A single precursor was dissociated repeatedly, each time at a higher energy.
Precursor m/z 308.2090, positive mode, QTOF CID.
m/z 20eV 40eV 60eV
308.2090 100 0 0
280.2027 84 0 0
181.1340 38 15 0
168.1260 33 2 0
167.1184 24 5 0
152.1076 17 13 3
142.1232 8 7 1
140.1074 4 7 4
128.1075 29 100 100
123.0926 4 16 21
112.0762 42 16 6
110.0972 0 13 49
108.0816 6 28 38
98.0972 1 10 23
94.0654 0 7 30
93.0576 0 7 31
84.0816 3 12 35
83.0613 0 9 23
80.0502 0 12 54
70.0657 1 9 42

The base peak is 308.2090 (C15H26N5O2+) when the collision energy is low and 128.1075 (C7H14NO+) when it is high.
Q: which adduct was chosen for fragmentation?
[M+H]+
Annotate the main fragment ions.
168.1260 C7H14N5+; 128.1075 C7H14NO+; 112.0762 C6H10NO+; 110.0972 C7H12N+; 108.0816 C7H10N+; 98.0972 C6H12N+; 94.0654 C6H8N+; 93.0576 C6H7N+
What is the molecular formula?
C15H25N5O2
Any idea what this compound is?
N-(cyclopropylmethyl)-2-(4-{[(2R,6S)-2,6-dimethylmorpholin-4-yl]methyl}-1H-1,2,3-triazol-1-yl)acetamide
SMILES:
CC1CN(Cc2cn(CC(=O)NCC3CC3)nn2)CC(C)O1
